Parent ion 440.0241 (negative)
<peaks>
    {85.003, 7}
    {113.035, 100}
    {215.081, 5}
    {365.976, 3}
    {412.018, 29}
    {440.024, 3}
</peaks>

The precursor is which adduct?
[M-H]-
Neutral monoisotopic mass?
441.0324
Molecular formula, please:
C20H16BrN3O4
Composition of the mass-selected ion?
C20H15BrN3O4-
Annotated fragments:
412.018 C20H15BrNO4-, 113.035 C4H5N2O2-, 85.003 C2HN2O2-
Functional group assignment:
ester; imide; benzene ring; aryl bromide
Give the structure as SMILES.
CCOC(=O)C1=NNC2(c3ccccc3)C(=O)N(c3cccc(Br)c3)C(=O)C12
Proposed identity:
ethyl 5-(3-bromophenyl)-4,6-dioxo-6a-phenyl-1,3a,4,5,6,6a-hexahydropyrrolo[3,4-c]pyrazole-3-carboxylate
Which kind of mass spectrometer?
Orbitrap ID-X
CE:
NCE 15
